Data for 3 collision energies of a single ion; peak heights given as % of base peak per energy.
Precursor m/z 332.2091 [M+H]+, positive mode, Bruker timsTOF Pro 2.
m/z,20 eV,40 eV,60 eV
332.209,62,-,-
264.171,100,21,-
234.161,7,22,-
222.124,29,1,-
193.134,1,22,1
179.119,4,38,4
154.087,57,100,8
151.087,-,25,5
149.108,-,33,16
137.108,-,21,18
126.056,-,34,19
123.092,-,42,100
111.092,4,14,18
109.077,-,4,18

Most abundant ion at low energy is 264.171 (C14H22N3O2+); at high energy it is 123.092 (C7H11N2+).
Which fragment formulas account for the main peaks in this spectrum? 264.171 C14H22N3O2+; 234.161 C13H20N3O+; 222.124 C11H16N3O2+; 179.119 C10H15N2O+; 154.087 C8H12NO2+; 151.087 C8H11N2O+; 149.108 C9H13N2+; 137.108 C8H13N2+. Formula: C17H25N5O2. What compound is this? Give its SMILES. Cc1nn(C)c(C)c1C1OCCC1NC(=O)CCCn1ccnc1.
